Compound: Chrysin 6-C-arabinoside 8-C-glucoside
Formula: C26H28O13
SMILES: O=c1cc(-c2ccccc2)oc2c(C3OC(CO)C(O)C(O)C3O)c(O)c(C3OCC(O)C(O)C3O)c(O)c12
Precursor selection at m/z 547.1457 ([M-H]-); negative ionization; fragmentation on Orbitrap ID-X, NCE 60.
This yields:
191.0340 ... 76
267.0652 ... 86 [C16H11O4-]
279.0652 ... 67 [C17H11O4-]
280.0729 ... 249 [C17H12O4-]
281.0808 ... 641 [C17H13O4-]
291.0654 ... 75 [C18H11O4-]
293.0808 ... 67 [C18H13O4-]
295.0600 ... 133 [C17H11O5-]
307.0599 ... 116 [C18H11O5-]
308.0680 ... 133 [C18H12O5-]
309.0758 ... 437 [C18H13O5-]
321.0756 ... 139 [C19H13O5-]
337.0707 ... 999 [C19H13O6-]
339.0866 ... 61 [C19H15O6-]
349.0707 ... 248 [C20H13O6-]
367.0811 ... 577 [C20H15O7-]
